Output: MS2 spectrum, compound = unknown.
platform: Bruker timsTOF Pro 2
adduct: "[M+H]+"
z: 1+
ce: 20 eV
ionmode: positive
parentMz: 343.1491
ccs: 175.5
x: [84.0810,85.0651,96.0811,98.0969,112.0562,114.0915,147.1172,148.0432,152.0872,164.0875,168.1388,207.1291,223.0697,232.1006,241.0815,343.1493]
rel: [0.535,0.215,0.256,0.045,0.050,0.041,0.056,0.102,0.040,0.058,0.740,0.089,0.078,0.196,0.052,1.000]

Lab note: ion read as [M+H]+, so M = 343.1491 - 1.0073 = 342.1418 Da.
Elemental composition C16H23FN2O3S (+1.4 ppm, RDBE 6), picked from 64 formulas within 10 ppm.
How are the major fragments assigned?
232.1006 C10H18NO3S+, loss of C6H6FN
223.0697 C11H12FN2S+, loss of C5H12O3
148.0432 C5H10NO2S+, loss of C11H14FNO
85.0651 C5H9O+, loss of C11H15FN2O2S
84.0810 C5H10N+, loss of C11H14FNO3S; tetrahydropyridinium (piperidine type)
Structure: O=S(=O)(C1CCOCC1)N1CCC(Nc2ccccc2F)CC1 (C16H23FN2O3S).
